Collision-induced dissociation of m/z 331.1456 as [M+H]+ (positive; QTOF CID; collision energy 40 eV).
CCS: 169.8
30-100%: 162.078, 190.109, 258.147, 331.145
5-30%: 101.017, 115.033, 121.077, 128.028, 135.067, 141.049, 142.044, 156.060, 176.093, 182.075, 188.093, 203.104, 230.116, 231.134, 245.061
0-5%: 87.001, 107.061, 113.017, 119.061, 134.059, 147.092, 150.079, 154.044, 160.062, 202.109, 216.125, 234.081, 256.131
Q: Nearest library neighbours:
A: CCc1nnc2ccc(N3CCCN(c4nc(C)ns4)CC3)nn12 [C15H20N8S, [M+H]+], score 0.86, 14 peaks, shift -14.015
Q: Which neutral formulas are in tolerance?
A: C14H18N8S (+2.5 ppm), C15H26ClF3S (-3.8 ppm), C17H24ClFO3 (-4.5 ppm), C14H25ClF2O4 (-7.9 ppm), C8H23ClN8O2S (+9.1 ppm); 59 CHNOPSFCl formulas within 10 ppm
Q: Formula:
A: C14H18N8S
Q: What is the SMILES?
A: Cc1nsc(N2CCCN(c3ccc4nc(C)nn4n3)CC2)n1
Q: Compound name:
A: 1-(3-methyl-1,2,4-thiadiazol-5-yl)-4-{2-methyl-[1,2,4]triazolo[1,5-b]pyridazin-6-yl}-1,4-diazepane
